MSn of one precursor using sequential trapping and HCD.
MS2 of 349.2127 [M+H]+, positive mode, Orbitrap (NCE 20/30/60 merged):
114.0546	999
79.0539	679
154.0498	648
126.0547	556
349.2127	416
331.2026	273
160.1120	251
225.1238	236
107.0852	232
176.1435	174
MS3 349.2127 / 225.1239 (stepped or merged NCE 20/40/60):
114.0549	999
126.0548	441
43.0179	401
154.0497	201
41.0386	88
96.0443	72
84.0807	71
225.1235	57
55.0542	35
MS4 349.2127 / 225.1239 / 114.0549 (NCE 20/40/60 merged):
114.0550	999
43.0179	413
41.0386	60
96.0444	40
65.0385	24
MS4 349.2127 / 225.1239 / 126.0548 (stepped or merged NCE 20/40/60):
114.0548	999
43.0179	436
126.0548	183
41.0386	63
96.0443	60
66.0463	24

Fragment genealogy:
C19H29N2O4+, minus C8H12O gives C11H17N2O3+, minus C6H9NO gives C5H8NO2+
C19H29N2O4+, minus C8H12O gives C11H17N2O3+, minus C5H9NO gives C6H8NO2+
1. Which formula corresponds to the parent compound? C19H28N2O4
2. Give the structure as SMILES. Cc1cc(COCC(=O)N2CC(C)(C)OC3(CC4CCC3C4)C2)no1
